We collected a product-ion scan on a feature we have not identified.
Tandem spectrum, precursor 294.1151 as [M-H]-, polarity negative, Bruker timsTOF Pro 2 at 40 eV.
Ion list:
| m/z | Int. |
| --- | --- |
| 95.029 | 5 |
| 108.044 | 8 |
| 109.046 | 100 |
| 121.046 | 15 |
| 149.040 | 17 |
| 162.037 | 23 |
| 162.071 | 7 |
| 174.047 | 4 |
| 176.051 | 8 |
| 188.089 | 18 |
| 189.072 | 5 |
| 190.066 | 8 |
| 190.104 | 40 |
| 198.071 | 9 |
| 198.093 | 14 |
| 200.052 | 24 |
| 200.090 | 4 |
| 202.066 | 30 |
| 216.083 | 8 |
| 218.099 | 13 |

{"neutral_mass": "295.1220", "precursor_ion": "C15H17FNO4-", "fragments": "200.052 C12H7FNO-; 190.104 C12H13FN-; 188.089 C12H11FN-; 162.037 C9H5FNO-; 109.046 C7H6F-", "formula": "C15H18FNO4", "rdbe": "7", "groups": "carboxylic acid; amide; methoxy; benzene ring; pyrrolidine; aryl fluoride", "smiles": "COCC1(C(=O)O)CCCN1C(=O)c1cc(F)ccc1C", "name": "1-(5-fluoro-2-methylbenzoyl)-2-(methoxymethyl)pyrrolidine-2-carboxylic acid"}
